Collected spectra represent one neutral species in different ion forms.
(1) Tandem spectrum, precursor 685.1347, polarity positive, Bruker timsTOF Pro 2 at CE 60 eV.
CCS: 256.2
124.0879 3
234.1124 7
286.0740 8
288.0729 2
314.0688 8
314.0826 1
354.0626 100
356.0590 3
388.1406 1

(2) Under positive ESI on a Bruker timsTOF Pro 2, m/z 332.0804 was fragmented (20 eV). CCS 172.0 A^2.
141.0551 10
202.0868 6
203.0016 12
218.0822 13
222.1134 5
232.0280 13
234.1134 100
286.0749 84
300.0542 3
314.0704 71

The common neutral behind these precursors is 331.0727 from 685.1347 as [2M+Na]+; 331.0731 from 332.0804 as [M+H]+.
- Formula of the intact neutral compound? C13H17NO7S
- What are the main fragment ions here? from the [M+H]+ precursor, 314.0704 C13H16NO6S+, 286.0749 C12H16NO5S+, 232.0280 C8H10NO5S+, 203.0016 C7H7O5S+, 141.0551 C7H9O3+
- Please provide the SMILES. COC(=O)c1cc(S(=O)(=O)N2CCCC(C(=O)O)C2)oc1C
- Name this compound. (3R)-1-{[4-(methoxycarbonyl)-5-methylfuran-2-yl]sulfonyl}piperidine-3-carboxylic acid
